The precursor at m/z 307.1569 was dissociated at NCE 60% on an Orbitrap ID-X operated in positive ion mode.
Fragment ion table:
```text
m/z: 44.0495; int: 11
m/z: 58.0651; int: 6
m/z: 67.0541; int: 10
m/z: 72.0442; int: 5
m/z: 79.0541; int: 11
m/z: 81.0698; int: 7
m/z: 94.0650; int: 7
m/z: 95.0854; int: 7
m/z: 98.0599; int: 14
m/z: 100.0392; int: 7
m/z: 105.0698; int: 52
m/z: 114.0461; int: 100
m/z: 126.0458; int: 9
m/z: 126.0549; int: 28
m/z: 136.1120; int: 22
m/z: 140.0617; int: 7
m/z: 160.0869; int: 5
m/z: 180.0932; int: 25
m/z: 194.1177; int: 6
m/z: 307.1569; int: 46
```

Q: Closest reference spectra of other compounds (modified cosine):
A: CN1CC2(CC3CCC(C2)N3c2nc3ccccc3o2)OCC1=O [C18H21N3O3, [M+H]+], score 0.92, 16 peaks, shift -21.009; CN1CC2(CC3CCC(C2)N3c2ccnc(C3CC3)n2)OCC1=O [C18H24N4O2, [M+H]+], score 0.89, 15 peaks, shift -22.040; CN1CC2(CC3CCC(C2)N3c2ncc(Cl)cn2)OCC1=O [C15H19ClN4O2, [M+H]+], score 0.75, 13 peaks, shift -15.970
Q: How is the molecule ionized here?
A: [M+H]+
Q: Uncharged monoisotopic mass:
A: 306.1492
Q: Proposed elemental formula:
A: C15H19FN4O2
Q: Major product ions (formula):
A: 180.0932 C9H11FN3+; 136.1120 C9H14N+; 126.0549 C6H8NO2+; 114.0461 C4H5FN3+; 105.0698 C8H9+; 98.0599 C5H8NO+; 79.0541 C6H7+; 44.0495 C2H6N+
Q: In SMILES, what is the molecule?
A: CN1CC2(CC3CCC(C2)N3c2ncncc2F)OCC1=O
